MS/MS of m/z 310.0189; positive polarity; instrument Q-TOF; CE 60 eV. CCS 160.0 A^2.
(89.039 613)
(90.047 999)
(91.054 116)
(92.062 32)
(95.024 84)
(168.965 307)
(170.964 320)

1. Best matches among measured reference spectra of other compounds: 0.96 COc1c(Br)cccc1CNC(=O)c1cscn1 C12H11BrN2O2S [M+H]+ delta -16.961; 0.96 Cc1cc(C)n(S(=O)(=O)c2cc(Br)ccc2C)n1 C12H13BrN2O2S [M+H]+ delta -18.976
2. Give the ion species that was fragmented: [M+H]+
3. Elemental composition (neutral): C12H12BrN3O2
4. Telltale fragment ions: 91.054 = benzyl/tropylium
5. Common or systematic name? N-[(5-bromo-2-methoxyphenyl)methyl]-1H-pyrazole-3-carboxamide
6. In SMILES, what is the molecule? c1c(Br)ccc(OC)c1CNC(=O)c1cc[nH]n1
